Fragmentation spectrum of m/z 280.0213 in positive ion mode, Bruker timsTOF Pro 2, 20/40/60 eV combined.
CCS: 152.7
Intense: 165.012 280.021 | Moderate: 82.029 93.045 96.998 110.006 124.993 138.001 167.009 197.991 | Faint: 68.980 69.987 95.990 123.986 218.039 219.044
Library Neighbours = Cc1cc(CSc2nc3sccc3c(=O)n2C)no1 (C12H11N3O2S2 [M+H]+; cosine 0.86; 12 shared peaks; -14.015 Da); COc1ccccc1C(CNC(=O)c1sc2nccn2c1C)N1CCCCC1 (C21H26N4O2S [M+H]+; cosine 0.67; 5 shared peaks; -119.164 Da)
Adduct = [M+H]+
Formula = C11H9N3O2S2
Precursor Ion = C11H10N3O2S2+
Groups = thioether, thiophene, pyrimidine
Smiles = n1c(SCc2ccon2)n(C)c(=O)c2ccsc12
Name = 3-methyl-2-{[(1,2-oxazol-3-yl)methyl]sulfanyl}-3H,4H-thieno[2,3-d]pyrimidin-4-one
